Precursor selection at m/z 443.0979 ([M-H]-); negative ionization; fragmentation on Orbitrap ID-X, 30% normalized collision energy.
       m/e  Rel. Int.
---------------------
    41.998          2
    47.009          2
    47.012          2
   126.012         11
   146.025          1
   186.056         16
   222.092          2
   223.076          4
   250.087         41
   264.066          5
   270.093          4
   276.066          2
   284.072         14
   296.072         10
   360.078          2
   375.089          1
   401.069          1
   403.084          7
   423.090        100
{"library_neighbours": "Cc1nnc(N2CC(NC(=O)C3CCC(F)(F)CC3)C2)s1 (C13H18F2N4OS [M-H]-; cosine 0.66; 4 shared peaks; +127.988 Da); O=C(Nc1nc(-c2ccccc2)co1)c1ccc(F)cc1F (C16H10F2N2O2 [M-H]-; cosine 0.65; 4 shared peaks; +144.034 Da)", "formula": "C23H19ClF2N2O3", "fragments": "423.090 C23H17ClFN2O3-; 403.084 C23H16ClN2O3-; 270.093 C16H13FNO2-; 264.066 C16H10NO3-; 250.087 C16H12NO2-; 223.076 C15H11O2-; 186.056 C11H8NO2-; 126.012 C6H5ClN-", "diagnostic_ions": "41.998 = cyanate", "rdbe": "14", "class": "Benzoyl derivatives", "smiles": "O=C(Nc1ccc(Cl)cc1)C1CN(C(=O)c2cccc(-c3ccco3)c2)CC(F)(F)C1"}
